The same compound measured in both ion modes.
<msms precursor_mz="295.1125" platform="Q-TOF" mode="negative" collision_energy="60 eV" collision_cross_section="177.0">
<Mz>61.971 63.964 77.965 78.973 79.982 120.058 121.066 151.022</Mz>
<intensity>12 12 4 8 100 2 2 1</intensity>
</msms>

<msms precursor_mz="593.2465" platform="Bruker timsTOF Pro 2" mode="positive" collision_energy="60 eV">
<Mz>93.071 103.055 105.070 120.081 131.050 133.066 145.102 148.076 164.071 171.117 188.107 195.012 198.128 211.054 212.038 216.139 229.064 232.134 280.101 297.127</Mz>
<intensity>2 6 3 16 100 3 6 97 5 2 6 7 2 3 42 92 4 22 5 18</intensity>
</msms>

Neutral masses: 296.1198 from 295.1125 as [M-H]-, 296.1196 from 593.2465 as [2M+H]+.
formula: C14H20N2O3S
fragments: from the [M-H]- precursor, 79.982 H2NO2S-, 78.973 HNO2S-, 77.965 NO2S-, 63.964 O2S-, 61.971 NOS-
smiles: Cc1cc(C)c(S(N)(=O)=O)cc1C(=O)NCC1CCC1
